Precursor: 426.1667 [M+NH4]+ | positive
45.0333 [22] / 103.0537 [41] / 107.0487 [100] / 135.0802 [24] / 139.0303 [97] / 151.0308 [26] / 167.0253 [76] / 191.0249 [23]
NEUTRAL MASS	408.1340
CANDIDATE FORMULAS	C20H20ClF3N4 (0.0 ppm), C17H29ClF4S2 (-1.6 ppm), C21H25ClO6 (-2.7 ppm), C18H24F4N2S2 (+2.9 ppm); 100 CHNOPSFCl formulas within 5 ppm
FORMULA	C21H25ClO6
PRECURSOR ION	C21H29ClNO6+
CLASS	Organic oxygen compounds > Organooxygen compounds > Carbohydrates and carbohydrate conjugates
SMILES	CCOc1ccc(Cc2cc(C3OC(CO)C(O)C(O)C3O)ccc2Cl)cc1
NAME	Dapagliflozin
INSTRUMENT	Orbitrap ID-X
COLLISION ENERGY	NCE 60%
